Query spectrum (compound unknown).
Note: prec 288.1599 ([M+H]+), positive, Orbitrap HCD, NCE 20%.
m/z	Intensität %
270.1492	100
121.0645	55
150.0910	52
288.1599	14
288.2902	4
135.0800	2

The [M+H]+ assignment implies a neutral mass of 288.1599 - 1.0073 = 287.1526 Da.
Only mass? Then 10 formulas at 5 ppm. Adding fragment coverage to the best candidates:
C10H21N7OS -0.7 ppm, 100%
C17H21NO3 +1.7 ppm, 100%
C14H22FNO4 -2.3 ppm, 100%
Equal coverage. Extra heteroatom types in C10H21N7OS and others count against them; C17H21NO3 stands (+1.7 ppm, RDBE 8).
MS2 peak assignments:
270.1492 C17H20NO2+, loss of water (H2O)
150.0910 C9H12NO+, loss of C8H10O2
121.0645 C8H9O+, loss of C9H13NO2
These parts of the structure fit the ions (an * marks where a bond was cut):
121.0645 *CCc1ccc(O)cc1
It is ritodrine, C17H21NO3; SMILES string CC(NCCc1ccc(O)cc1)C(O)c1ccc(O)cc1.
Similar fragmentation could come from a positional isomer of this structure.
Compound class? Benzenoids > Benzene and substituted derivatives > Phenethylamines
